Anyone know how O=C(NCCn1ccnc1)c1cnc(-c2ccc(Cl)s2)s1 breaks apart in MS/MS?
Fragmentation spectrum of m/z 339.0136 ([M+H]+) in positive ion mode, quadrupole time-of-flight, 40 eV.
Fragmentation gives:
199.940/100 C7H3ClNS2+,
227.935/87 C8H3ClNOS2+,
270.977/43 C10H8ClN2OS2+,
69.045/5 C3H5N2+
CCS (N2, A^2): 182.1
